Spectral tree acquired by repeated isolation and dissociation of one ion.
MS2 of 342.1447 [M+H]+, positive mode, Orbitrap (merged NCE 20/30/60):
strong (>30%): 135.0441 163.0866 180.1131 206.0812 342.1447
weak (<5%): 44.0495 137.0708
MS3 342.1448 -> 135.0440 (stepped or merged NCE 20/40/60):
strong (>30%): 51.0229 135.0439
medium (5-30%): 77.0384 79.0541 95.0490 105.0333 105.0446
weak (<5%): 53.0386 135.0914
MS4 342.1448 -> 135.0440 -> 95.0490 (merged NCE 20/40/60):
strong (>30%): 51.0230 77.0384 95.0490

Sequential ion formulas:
C18H20N3O4+ -(C10H13N3O2)-> C8H7O2+ -(C2O)-> C6H7O+
FORMULA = C18H19N3O4
SMILES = O=C(Cc1ccc2c(c1)OCO2)NCCn1nc2c(cc1=O)CCC2
